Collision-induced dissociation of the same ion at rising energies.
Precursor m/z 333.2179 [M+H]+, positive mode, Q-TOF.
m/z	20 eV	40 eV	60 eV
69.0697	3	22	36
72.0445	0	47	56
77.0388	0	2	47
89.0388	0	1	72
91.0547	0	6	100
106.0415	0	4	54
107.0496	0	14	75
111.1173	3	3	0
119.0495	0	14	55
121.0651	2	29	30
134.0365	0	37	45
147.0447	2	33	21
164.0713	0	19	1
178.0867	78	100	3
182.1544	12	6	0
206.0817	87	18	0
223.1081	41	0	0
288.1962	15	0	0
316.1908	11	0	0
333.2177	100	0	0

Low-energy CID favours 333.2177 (C19H29N2O3+), whereas high-energy CID favours 91.0547 (C7H7+).
FRAGMENTS: 316.1908 C19H26NO3+; 288.1962 C18H26NO2+; 223.1081 C11H15N2O3+; 206.0817 C11H12NO3+; 182.1544 C11H20NO+; 178.0867 C10H12NO2+; 164.0713 C9H10NO2+; 147.0447 C9H7O2+
FORMULA: C19H28N2O3
SMILES: CN(C(=O)COc1ccc(CC(N)=O)cc1)C1CCCCCCC1
